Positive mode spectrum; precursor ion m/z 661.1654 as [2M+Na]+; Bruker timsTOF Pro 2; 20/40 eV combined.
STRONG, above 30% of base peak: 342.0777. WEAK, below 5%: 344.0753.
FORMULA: C16H17NO4S
FRAGMENTS: 342.0777 C16H17NNaO4S+
